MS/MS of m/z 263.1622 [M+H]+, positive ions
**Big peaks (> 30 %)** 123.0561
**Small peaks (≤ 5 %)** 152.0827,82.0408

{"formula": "C12H18N6O", "rdbe": "7", "name": "1,3-dimethyl-N-{[4-(propan-2-yl)-4H-1,2,4-triazol-3-yl]methyl}-1H-pyrazole-5-carboxamide", "smiles": "Cc1cc(C(=O)NCc2nncn2C(C)C)n(C)n1", "instrument": "Bruker timsTOF Pro 2", "collision_energy": "40 eV", "ccs": "167.2"}
